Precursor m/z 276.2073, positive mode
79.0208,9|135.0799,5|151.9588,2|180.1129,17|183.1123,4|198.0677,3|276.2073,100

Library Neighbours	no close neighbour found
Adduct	[M+H-H2O]+
Neutral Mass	293.2103
Formula	C16H27N3O2
Class	Organic acids and derivatives > Carboxylic acids and derivatives > Amino acids, peptides, and analogues
Smiles	CC1CCC(n2cnc(CC(CCCN)C(=O)O)c2)CC1
Name	(S)-5-Amino-2-((1-(trans-4-methylcyClohexyl)-1H-imidazol-4-yl)methyl)pentanoic acid
Instrument	Orbitrap ID-X
Collision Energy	NCE 20
